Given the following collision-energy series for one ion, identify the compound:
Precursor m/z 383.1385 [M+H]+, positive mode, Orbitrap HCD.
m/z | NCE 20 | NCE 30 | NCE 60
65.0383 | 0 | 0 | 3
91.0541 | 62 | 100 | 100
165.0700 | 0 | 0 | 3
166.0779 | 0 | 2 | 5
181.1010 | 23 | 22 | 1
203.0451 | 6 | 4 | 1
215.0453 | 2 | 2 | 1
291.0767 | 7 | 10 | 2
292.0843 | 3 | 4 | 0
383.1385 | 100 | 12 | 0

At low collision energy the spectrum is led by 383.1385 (C24H19N2O3+); at high energy, 91.0541 (C7H7+) takes over.
fragments: 91.0541 C7H7+
formula: C24H18N2O3
smiles: N#Cc1c[nH]c2cc(OCc3ccccc3)c(OCc3ccccc3)cc2c1=O
